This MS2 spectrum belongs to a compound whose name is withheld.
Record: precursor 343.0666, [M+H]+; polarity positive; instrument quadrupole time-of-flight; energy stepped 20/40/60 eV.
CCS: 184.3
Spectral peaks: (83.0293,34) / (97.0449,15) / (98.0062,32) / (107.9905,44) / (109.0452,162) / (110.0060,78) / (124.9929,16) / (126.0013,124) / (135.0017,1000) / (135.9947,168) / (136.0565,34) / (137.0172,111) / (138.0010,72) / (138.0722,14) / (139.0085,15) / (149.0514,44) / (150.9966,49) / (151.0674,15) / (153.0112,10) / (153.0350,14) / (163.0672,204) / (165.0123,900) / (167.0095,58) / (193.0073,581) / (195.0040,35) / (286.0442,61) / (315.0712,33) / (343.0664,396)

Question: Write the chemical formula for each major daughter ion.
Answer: 163.0672 C9H8FN2+, 150.9966 C6H3N2OS+, 137.0172 C6H5N2S+, 135.0017 C6H3N2S+, 109.0452 C7H6F+
Question: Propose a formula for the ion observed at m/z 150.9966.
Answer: C6H3N2OS+
Question: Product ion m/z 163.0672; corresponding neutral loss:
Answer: C7H4N2O2S
Question: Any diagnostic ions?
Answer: 109.0452 = fluorobenzyl
Question: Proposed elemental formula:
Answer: C16H11FN4O2S
Question: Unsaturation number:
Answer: 13
Question: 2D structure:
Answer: Cc1ccc(-c2noc(Cn3cnc4sccc4c3=O)n2)cc1F
